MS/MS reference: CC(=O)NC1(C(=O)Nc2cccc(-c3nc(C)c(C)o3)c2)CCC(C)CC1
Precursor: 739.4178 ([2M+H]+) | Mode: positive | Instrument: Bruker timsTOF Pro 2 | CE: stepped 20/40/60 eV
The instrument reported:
LARGE, 30-100% at m/z 189.103,370.213,154.123.
MEDIUM, 5-30% at m/z 112.112,182.118.
CCS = 266.7
